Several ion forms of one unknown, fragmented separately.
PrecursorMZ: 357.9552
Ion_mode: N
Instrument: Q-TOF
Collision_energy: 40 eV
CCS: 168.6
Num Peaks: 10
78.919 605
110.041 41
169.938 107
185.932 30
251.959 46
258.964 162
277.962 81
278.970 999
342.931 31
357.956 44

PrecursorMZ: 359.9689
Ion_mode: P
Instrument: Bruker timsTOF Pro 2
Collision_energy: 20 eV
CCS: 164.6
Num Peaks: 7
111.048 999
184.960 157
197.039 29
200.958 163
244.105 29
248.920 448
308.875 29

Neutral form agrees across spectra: 358.9625 from 357.9552 as [M-H]-, 358.9616 from 359.9689 as [M+H]+.
{"formula": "C13H11BrFNO3S", "fragments": "from the [M-H]- precursor, 342.931 C12H7BrFNO3S-, 110.041 C6H5FN-, 78.919 Br-", "name": "4-bromo-N-(4-fluorophenyl)-3-methoxybenzene-1-sulfonamide", "smiles": "COc1cc(S(=O)(=O)Nc2ccc(F)cc2)ccc1Br"}
